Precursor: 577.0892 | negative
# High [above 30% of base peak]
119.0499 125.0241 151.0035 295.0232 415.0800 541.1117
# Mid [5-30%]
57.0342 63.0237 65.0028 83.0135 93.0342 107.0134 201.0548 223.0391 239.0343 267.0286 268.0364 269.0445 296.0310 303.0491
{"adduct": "[M+Cl]-", "formula": "C30H22O10", "fragments": "151.0035 C7H3O4-; 125.0241 C6H5O3-; 119.0499 C8H7O-", "class": "Flavonoids / Biflavonoids and polyflavonoids", "np_class": "Shikimates and Phenylpropanoids > Flavonoids > Flavanones", "smiles": "O=C1CC(c2ccc(O)cc2)Oc2c1c(O)cc(O)c2C1C(=O)c2c(O)cc(O)cc2OC1c1ccc(O)cc1", "instrument": "Orbitrap ID-X", "collision_energy": "stepped or merged NCE 15/20/60"}
